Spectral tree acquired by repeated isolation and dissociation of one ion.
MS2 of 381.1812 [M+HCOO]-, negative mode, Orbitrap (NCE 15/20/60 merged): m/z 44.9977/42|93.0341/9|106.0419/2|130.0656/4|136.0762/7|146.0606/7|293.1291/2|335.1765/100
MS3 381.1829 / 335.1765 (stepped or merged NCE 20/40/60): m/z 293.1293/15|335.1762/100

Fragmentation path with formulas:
C22H25N2O4-, minus CH2O2 gives C21H23N2O2-
Formula:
C21H24N2O2
Write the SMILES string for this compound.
CC(C)Oc1cccc(CN(C)C(=O)Cc2c[nH]c3ccccc23)c1
